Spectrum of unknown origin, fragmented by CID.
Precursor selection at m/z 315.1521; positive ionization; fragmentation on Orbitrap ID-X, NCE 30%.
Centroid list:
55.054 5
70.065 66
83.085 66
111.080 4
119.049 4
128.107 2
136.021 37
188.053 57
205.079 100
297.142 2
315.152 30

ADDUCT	[M+H]+
NEUTRAL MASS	314.1453
PRECURSOR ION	C18H23N2OS+
FRAGMENTS	205.079 C11H13N2S+; 83.085 C6H11+; 70.065 C4H8N+
DIAGNOSTIC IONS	70.065 = pyrrolinium (proline/pyrrolidine immonium)
FORMULA	C18H22N2OS
RDBE	9
GROUPS	amide, benzene ring, pyrrolidine, thiazole
SMILES	c1ccc2nc(C3CCCN3C(=O)C3CCCCC3)sc2c1
